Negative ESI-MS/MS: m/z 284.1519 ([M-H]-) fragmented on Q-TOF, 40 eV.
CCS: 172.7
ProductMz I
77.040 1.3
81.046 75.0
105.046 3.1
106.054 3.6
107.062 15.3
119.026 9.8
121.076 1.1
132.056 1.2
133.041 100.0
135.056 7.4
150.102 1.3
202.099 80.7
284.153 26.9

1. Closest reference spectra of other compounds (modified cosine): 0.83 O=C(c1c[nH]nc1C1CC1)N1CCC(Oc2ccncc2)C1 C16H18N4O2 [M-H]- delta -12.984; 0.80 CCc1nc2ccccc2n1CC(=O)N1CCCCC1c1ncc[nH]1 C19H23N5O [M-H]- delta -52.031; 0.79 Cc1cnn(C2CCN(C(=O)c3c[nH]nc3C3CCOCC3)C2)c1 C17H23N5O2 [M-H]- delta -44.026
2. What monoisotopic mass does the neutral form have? 285.1590
3. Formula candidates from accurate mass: C15H19N5O (+0.8 ppm), C9H24ClN5O3 (+8.4 ppm), C10H25FN3O3P (-9.0 ppm); 15 CHNOPSFCl formulas within 10 ppm
4. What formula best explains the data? C15H19N5O
5. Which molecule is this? 1-[1-(3-cyclopropyl-1H-pyrazole-4-carbonyl)pyrrolidin-3-yl]-4-methyl-1H-pyrazole
6. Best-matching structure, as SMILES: Cc1cnn(C2CCN(C(=O)c3c[nH]nc3C3CC3)C2)c1
